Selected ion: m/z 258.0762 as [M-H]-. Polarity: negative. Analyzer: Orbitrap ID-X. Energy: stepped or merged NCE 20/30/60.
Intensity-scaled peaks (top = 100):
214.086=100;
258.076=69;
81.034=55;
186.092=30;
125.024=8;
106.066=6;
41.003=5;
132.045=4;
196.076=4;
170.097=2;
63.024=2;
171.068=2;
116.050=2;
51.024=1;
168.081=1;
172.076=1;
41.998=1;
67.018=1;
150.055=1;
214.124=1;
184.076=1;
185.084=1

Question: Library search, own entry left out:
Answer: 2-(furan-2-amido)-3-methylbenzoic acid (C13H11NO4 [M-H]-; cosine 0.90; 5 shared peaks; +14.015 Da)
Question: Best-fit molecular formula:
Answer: C14H13NO4
Question: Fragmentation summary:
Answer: 214.086 C13H12NO2-, 196.076 C13H10NO-, 186.092 C12H12NO-, 132.045 C8H6NO-, 106.066 C7H8N-, 81.034 C5H5O-
Question: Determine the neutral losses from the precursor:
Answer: CO2 (carbon dioxide) to 214.086
Question: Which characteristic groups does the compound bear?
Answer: carboxylic acid, amide, benzene ring, furan
Question: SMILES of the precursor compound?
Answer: Cc1cccc(C(=O)O)c1NC(=O)c1ccoc1C
